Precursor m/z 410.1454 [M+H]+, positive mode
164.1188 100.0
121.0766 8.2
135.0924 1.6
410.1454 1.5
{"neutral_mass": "409.1373", "candidate_formulas": "C21H20FN5OS (+2.1 ppm), C21H17F2N5O2 (+7.6 ppm), C14H25FN5O4PS (+7.9 ppm), C21H23F3NO2P (-9.1 ppm); 156 CHNOPSFCl formulas within 10 ppm", "formula": "C21H20FN5OS", "smiles": "O=c1[nH]c(CN2CCCC(c3ccn[nH]3)C2)nc2cc(-c3ccc(F)cc3)sc12", "name": "6-(4-fluorophenyl)-2-{[3-(1H-pyrazol-5-yl)piperidin-1-yl]methyl}-3H,4H-thieno[3,2-d]pyrimidin-4-one", "instrument": "Bruker timsTOF Pro 2", "collision_energy": "40 eV", "ccs": "198.9"}
